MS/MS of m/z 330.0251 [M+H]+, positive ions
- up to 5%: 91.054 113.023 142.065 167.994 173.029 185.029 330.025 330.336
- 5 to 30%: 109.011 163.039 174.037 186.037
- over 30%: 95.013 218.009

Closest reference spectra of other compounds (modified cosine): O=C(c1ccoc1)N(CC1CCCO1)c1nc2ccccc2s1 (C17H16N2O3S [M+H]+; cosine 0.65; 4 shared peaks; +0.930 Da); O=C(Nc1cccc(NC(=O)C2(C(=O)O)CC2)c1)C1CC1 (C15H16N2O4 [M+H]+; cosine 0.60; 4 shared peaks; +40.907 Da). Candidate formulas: C16H11NO3S2 (-0.6 ppm), C15H7NO8 (+2.0 ppm), C15H11Cl2F2NO (-2.3 ppm), C8H8Cl2F3N7 (+2.4 ppm), C11H11F4NO2S2 (+3.3 ppm); 45 CHNOPSFCl formulas within 5 ppm. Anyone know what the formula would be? C16H11NO3S2. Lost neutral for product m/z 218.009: C5H4O3. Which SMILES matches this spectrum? O=C(OCC#CCSc1nc2ccccc2s1)c1ccco1. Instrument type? Orbitrap ID-X. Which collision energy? NCE 30.
